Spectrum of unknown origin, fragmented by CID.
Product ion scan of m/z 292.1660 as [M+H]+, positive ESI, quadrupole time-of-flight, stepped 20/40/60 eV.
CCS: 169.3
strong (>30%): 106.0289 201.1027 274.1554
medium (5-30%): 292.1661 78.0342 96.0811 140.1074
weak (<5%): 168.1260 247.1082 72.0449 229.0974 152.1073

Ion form [M+H]+; neutral M computed as 292.1660 - 1.0073 = 291.1587.
Note: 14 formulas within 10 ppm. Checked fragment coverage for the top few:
C15H21N3O3 +1.5 ppm, 98%
C10H22ClN7O +4.4 ppm, 32%
C9H22N7O2P +5.0 ppm, 42%
C8H18FN9O2 +6.8 ppm, 42%
C13H20F3N3O +9.9 ppm, 16%
The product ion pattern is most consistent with C15H21N3O3 (mass error +1.5 ppm, RDBE 7).
Here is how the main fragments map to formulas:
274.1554 C15H20N3O2+, loss of water (H2O)
201.1027 C12H13N2O+, loss of C3H9NO2
168.1260 C9H16N2O+, loss of C6H6NO2
140.1074 C8H14NO+, loss of C7H8N2O2
106.0289 C6H4NO+, loss of C9H18N2O2
96.0811 C6H10N+, loss of C9H12N2O3
78.0342 C5H4N+, loss of C10H18N2O3
Annotated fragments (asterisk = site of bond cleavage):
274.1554 *C1(CC(=O)N(C)C)CCCN(Cc2ccc(C#N)o2)C1
201.1027 *CC1(*)CCCN(Cc2ccc(C#N)o2)C1
168.1260 *N1CCCC(*)(CC(=O)N(C)C)C1
106.0289 *Cc1ccc(C#N)o1
Formula C15H21N3O3 - structure CN(C)C(=O)CC1(O)CCCN(Cc2ccc(C#N)o2)C1.
